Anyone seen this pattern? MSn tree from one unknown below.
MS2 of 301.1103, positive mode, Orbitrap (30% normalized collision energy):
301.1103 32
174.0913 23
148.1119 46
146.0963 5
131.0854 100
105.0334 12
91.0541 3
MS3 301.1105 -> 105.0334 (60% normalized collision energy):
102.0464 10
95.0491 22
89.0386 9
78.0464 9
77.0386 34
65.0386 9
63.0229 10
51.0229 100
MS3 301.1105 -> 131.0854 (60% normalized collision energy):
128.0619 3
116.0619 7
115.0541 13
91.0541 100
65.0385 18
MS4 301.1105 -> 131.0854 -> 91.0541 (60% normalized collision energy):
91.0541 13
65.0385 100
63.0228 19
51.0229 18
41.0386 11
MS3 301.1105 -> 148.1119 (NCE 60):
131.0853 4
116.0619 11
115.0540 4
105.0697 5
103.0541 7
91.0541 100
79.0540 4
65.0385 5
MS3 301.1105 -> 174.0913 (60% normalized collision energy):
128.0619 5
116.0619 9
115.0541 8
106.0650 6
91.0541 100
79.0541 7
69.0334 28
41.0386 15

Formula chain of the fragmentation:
C17H18ClN2O+ -(C10H13ClN2)-> C7H5O+
C17H18ClN2O+ -(C7H7ClN2O)-> C10H11+ -(C3H4)-> C7H7+
C17H18ClN2O+ -(C7H4ClNO)-> C10H14N+
C17H18ClN2O+ -(C6H6ClN)-> C11H12NO+
How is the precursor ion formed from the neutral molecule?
[M+H]+
Molecular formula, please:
C17H17ClN2O
Structure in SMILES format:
O=C(Nc1ccc(Cl)cc1)N1CCC(c2ccccc2)C1
